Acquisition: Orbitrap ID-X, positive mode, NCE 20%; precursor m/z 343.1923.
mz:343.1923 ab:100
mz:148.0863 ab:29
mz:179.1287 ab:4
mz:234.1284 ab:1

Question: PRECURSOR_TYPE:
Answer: [M+H]+
Question: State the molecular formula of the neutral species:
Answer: C19H23FN4O
Question: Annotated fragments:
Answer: 179.1287 C9H15N4+, 148.0863 C8H10N3+
Question: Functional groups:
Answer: amide, benzene ring, aryl fluoride
Question: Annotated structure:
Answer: c1cc(CCC(=O)N(C)C2CN(c3ccc(C)nn3)C2)cc(C)c1F
